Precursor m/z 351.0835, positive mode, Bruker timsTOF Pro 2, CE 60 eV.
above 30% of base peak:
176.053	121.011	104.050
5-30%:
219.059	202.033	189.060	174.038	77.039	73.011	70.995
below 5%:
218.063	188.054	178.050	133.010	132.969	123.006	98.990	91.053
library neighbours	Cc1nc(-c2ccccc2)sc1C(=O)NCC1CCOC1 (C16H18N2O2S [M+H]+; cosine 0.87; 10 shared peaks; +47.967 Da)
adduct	[M+H]+
formula	C16H18N2O3S2
fragments	219.059 C11H11N2OS+, 176.053 C10H10NS+, 73.011 C3H5S+
groups	amide; sulfone; benzene ring; thiazole
smiles	Cc1nc(-c2ccccc2)sc1C(=O)NC1(C)CCS(=O)(=O)C1
name	4-methyl-N-(3-methyl-1,1-dioxo-1lambda6-thiolan-3-yl)-2-phenyl-1,3-thiazole-5-carboxamide
